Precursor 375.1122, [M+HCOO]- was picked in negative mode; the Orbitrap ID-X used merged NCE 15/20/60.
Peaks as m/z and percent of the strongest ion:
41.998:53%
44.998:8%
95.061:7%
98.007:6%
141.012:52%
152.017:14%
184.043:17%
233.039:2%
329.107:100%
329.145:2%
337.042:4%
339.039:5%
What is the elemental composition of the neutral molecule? C16H18N4O2S
Groups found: urea, furan, thiophene, pyrazole
Compound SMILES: Cc1cc(C)n(C(CNC(=O)Nc2cccs2)c2ccco2)n1
